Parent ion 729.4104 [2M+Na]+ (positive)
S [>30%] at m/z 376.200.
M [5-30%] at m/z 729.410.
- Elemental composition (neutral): C21H27N3O2
- What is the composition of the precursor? C42H54N6NaO4+
- Which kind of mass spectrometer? Bruker timsTOF Pro 2
- Energy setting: 20 eV
- CCS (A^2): 280.1
